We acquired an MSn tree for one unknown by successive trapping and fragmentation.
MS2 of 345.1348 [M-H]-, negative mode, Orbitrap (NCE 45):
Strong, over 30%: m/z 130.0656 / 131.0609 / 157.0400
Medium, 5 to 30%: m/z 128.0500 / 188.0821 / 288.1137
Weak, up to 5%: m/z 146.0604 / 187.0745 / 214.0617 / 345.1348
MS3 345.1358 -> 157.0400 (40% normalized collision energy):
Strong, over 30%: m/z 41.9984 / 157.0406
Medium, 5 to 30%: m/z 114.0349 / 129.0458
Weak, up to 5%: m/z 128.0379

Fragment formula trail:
C20H17N4O2- -(C11H12N2O)-> C9H5N2O-
Question: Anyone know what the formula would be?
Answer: C20H18N4O2
Question: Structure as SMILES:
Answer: CNC(=O)c1cc2cc(NC(=O)Cc3c[nH]c4ccccc34)ccc2[nH]1
